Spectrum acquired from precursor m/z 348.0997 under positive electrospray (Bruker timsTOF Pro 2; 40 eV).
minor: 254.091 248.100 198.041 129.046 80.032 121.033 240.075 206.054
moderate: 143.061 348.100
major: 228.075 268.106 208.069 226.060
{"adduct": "[M+H]+", "formula": "C14H16F3N3O2S", "name": "N-(1-methanesulfonylpropan-2-yl)-N-methyl-2-(trifluoromethyl)quinazolin-4-amine", "smiles": "CC(CS(C)(=O)=O)N(C)c1nc(C(F)(F)F)nc2ccccc12"}
